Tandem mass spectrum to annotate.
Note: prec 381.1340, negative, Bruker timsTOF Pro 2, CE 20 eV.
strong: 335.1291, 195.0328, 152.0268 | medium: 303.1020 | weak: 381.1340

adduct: [M+HCOO]-
neutral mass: 336.1353
precursor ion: C17H22ClN4O4-
fragments: 335.1291 C16H20ClN4O2-; 303.1020 C15H16ClN4O-; 195.0328 C9H8ClN2O-; 152.0268 C8H7ClN-
neutral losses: CH2O2 (formic acid from the adduct) to 335.1291
formula: C16H21ClN4O2
rdbe: 8
groups: methoxy, urea, benzene ring, pyrazole, aryl chloride
smiles: COCC(NC(=O)NCCc1ccnn1C)c1ccc(Cl)cc1
name: 1-[1-(4-chlorophenyl)-2-methoxyethyl]-3-[2-(1-methyl-1H-pyrazol-5-yl)ethyl]urea
